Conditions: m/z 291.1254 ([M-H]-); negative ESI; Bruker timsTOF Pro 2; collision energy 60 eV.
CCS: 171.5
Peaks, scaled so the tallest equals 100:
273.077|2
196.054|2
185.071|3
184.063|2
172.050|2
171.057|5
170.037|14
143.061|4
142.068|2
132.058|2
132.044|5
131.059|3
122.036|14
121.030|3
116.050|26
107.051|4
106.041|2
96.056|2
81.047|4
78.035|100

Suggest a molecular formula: C17H16N4O. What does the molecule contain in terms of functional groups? amide; benzene ring; pyridine; pyrazole. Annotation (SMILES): Cc1cc(NC(=O)c2cccnc2)n(-c2ccccc2C)n1.
